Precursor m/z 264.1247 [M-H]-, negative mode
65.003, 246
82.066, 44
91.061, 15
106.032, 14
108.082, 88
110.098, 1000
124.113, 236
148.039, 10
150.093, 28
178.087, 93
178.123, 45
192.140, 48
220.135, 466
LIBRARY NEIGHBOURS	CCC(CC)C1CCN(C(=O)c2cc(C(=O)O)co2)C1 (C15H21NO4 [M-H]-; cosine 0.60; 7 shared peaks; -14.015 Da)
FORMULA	C14H19NO4
FRAGMENTS	220.135 C13H18NO2-, 178.087 C10H12NO2-, 124.113 C8H14N-, 110.098 C7H12N-, 65.003 C4HO-
NEUTRAL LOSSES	CO2 (carbon dioxide) to 220.135
SMILES	CC1CC1CN(C(=O)c1cc(C(=O)O)co1)C(C)C
INSTRUMENT	Bruker timsTOF Pro 2
COLLISION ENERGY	40 eV
CCS	174.1
